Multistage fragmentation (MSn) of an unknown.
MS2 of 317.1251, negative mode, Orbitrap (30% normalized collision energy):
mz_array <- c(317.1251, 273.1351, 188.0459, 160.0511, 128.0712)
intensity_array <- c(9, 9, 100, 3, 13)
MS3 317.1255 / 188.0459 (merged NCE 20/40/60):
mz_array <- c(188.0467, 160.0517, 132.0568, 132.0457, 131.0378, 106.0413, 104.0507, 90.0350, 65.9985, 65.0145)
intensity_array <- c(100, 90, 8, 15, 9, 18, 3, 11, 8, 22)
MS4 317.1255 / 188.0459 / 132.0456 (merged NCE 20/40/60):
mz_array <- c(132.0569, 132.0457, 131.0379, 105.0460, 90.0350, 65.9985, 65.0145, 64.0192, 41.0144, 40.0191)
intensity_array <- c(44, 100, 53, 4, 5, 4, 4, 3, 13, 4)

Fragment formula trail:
C15H17N4O4-, minus C6H11NO2 gives C9H6N3O2-, minus CN2O gives C8H6NO-
{"adduct": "[M-H]-", "formula": "C15H18N4O4", "smiles": "Cc1nc2cc[nH]n2c(=O)c1CC(=O)N1CCCC(C(=O)O)C1"}
